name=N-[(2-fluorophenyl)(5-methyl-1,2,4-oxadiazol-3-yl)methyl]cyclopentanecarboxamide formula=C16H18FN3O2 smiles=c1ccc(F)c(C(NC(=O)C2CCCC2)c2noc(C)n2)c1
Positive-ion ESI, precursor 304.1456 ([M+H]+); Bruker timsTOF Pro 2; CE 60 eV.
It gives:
{"mzs": [120.0372, 150.0355, 69.0695, 149.0513, 122.0408, 95.0294, 124.0561, 97.0447, 102.0340, 77.0393, 148.0439], "intensities": [1000, 656, 298, 253, 203, 183, 167, 87, 83, 22, 21]}
